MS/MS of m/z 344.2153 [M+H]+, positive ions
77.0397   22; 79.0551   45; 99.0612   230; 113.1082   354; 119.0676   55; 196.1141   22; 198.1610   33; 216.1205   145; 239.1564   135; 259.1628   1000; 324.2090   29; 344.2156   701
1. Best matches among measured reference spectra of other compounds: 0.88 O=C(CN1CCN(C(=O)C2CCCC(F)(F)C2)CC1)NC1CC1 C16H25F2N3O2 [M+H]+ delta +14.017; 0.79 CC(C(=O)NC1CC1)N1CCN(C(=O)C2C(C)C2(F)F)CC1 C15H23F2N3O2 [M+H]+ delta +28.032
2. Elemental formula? C17H27F2N3O2
3. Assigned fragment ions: 259.1628 C13H21F2N2O+, 216.1205 C11H16F2NO+, 198.1610 C10H20N3O+, 119.0676 C6H9F2+, 113.1082 C6H13N2+, 99.0612 C6H8F+
4. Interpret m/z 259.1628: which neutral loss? C4H7NO
5. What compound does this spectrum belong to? N-cyclopropyl-2-[4-(4,4-difluorocyclohexanecarbonyl)piperazin-1-yl]propanamide
6. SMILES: CC(C(=O)NC1CC1)N1CCN(C(=O)C2CCC(F)(F)CC2)CC1
7. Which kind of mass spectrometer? Bruker timsTOF Pro 2
8. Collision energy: 20/40/60 eV combined
9. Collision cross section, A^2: 191.6
